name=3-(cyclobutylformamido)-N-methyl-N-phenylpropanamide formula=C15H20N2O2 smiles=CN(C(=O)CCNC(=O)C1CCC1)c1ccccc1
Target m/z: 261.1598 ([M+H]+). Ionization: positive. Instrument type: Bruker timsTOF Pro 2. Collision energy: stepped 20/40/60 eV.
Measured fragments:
72.045, 2.8 / 83.049, 20.9 / 84.082, 2.8 / 93.058, 9.2 / 100.076, 5.1 / 106.065, 4.1 / 108.082, 12.4 / 112.076, 22.6 / 134.061, 4.5 / 154.087, 100.0 /
162.092, 17.7 / 179.118, 3.7
Collision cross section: 164.2
